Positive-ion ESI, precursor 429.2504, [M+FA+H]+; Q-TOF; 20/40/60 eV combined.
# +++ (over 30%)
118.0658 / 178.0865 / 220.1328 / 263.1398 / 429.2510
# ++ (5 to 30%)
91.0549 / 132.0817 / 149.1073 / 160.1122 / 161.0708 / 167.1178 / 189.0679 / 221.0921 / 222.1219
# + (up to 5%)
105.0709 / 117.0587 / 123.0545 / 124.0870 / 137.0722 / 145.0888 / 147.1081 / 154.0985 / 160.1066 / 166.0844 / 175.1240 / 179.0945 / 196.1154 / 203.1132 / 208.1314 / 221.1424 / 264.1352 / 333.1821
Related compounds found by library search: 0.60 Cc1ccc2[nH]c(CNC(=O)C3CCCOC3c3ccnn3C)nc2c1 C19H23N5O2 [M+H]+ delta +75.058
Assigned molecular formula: C22H30N4O2
Which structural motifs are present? amide, aniline nitrogen, benzene ring, pyrazole
Translate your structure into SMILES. C1CN(C(=O)C2CCOC2c2cnn(CC)c2)Cc2ccccc2N1C(C)C
